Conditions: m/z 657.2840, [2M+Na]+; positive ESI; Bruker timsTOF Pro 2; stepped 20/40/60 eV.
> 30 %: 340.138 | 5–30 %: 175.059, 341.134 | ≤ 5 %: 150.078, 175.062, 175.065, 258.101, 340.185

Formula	C15H19N5O3
Rdbe	9
Smiles	CC(NC(=O)NCc1ccc2c(c1)OCCO2)c1nncn1C
